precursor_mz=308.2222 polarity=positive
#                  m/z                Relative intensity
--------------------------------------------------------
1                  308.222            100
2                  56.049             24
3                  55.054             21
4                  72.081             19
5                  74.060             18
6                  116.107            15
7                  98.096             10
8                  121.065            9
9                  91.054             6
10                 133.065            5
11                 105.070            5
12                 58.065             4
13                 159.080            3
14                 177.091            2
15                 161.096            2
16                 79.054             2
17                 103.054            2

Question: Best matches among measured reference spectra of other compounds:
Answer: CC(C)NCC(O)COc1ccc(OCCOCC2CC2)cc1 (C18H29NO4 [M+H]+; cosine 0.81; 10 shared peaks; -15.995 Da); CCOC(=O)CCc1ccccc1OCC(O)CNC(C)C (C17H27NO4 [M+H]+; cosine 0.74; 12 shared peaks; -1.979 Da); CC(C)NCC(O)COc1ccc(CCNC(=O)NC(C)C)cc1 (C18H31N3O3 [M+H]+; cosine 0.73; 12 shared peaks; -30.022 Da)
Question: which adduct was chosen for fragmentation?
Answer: [M+H]+
Question: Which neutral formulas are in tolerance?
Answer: C18H29NO3 (+0.6 ppm), C16H31F2NS (+1.3 ppm), C13H30ClN5O (+3.4 ppm); 6 CHNOPSFCl formulas within 5 ppm
Question: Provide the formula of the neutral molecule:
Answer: C18H29NO3
Question: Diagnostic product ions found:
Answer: 91.054 = benzyl/tropylium
Question: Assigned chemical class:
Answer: Benzenoids > Phenols > Tyrosols and derivatives
Question: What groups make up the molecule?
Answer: alcohol; secondary amine; benzene ring
Question: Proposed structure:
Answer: CC(C)NCC(O)COc1ccc(CCOCC2CC2)cc1
Question: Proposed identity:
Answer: Levobetaxolol
Question: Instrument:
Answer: Orbitrap ID-X
Question: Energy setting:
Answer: merged NCE 20/30/45/60
